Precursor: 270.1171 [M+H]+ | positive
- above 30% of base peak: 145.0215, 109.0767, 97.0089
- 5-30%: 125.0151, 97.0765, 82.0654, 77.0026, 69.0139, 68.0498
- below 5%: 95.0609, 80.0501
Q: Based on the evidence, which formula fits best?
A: C11H13F2N5O
Q: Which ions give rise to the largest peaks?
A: 145.0215 C5H3F2N2O+, 125.0151 C5H2FN2O+, 97.0765 C5H9N2+
Q: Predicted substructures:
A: amide; pyrazole
Q: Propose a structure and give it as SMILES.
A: Cc1n[nH]c(C)c1CNC(=O)c1cc(C(F)F)[nH]n1
Q: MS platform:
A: Bruker timsTOF Pro 2
Q: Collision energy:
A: 60 eV
Q: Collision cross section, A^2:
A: 165.0
